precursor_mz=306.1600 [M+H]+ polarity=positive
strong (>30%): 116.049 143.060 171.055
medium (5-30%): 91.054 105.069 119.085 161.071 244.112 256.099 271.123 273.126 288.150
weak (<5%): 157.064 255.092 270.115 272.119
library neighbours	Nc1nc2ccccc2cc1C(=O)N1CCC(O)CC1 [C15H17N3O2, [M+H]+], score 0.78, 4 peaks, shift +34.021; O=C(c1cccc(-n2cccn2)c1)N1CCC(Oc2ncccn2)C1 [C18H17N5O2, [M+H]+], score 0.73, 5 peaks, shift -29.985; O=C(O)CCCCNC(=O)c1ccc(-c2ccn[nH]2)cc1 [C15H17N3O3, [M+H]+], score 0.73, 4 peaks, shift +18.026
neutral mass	305.1528
candidate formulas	C19H19N3O (-0.3 ppm), C13H24ClF4N (-2.0 ppm), C7H22F2N7O2P (-4.4 ppm), C8H22ClF2N7O (-5.0 ppm); 11 CHNOPSFCl formulas within 5 ppm
formula	C19H19N3O
fragments	171.055 C10H7N2O+, 143.060 C9H7N2+, 119.085 C9H11+, 116.049 C8H6N+, 105.069 C8H9+
name	2-amino-N-(2,4,6-trimethylphenyl)quinoline-3-carboxamide
smiles	Cc1cc(C)c(NC(=O)c2cc3ccccc3nc2N)c(C)c1
instrument	Orbitrap ID-X
collision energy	NCE 60%
